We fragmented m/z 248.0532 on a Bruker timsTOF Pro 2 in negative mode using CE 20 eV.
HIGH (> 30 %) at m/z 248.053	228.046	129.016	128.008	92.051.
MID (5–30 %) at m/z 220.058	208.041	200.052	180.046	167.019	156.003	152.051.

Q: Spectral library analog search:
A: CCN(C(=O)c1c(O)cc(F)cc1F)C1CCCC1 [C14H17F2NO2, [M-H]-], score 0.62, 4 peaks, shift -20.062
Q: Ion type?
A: [M-H]-
Q: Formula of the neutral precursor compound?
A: C13H9F2NO2
Q: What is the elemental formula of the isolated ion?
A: C13H8F2NO2-
Q: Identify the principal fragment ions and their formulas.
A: 228.046 C13H7FNO2-; 180.046 C12H6NO-; 129.016 C6H3F2O-; 128.008 C6H2F2O-; 92.051 C6H6N-
Q: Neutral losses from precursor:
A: FH (hydrogen fluoride) to 228.046
Q: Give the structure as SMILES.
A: C#CCN(CC#C)C(=O)c1c(O)cc(F)cc1F
Q: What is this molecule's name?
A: 2,4-difluoro-6-hydroxy-N,N-bis(prop-2-yn-1-yl)benzamide
